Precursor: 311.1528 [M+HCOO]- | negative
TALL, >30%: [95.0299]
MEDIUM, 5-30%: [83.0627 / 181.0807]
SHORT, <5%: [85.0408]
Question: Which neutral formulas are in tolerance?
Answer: C13H19FN4O (+1.2 ppm), C15H23ClN2 (-1.4 ppm), C10H20F2N4O2 (-3.1 ppm), C16H18N4 (+5.5 ppm), C14H28Cl2 (-8.3 ppm); 12 CHNOPSFCl formulas within 10 ppm
Question: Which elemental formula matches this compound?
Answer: C13H19FN4O
Question: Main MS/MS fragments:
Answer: 95.0299 C6H4F-; 83.0627 C4H7N2-
Question: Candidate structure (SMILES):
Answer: CC(C)NC(N)=NCCNC(=O)c1ccc(F)cc1
Question: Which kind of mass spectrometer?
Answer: Bruker timsTOF Pro 2
Question: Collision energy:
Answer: 60 eV
Question: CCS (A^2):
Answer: 174.8
